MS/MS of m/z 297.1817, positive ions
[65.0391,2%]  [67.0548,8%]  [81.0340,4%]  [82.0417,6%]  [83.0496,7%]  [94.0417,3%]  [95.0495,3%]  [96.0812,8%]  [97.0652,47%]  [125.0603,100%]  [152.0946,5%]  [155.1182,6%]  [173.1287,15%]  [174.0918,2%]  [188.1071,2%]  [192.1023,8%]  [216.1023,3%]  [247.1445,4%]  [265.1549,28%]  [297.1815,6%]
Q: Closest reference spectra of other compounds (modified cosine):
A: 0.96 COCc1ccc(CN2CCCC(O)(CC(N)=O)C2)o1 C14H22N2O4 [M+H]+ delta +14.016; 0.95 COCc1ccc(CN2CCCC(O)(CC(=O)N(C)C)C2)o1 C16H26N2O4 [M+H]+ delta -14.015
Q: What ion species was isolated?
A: [M+H]+
Q: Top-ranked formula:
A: C15H24N2O4
Q: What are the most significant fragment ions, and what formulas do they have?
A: 265.1549 C14H21N2O3+, 125.0603 C7H9O2+, 97.0652 C6H9O+
Q: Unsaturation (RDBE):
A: 5
Q: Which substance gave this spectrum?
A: 2-(3-hydroxy-1-{[5-(methoxymethyl)furan-2-yl]methyl}piperidin-3-yl)-N-methylacetamide
Q: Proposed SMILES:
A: CNC(=O)CC1(O)CCCN(Cc2ccc(COC)o2)C1
Q: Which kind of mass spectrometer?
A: Bruker timsTOF Pro 2
Q: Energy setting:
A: 20/40/60 eV combined
Q: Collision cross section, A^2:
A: 169.9
